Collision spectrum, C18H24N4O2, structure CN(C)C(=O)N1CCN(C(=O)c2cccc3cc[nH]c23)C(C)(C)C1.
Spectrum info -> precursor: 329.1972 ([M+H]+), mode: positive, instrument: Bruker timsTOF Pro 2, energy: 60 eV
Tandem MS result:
116.0498[100] = C8H6N+;144.0447[25] = C9H6NO+;89.0390[12];143.0609[9] = C9H7N2+;72.0449[3] = C3H6NO+
CCS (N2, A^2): 174.3
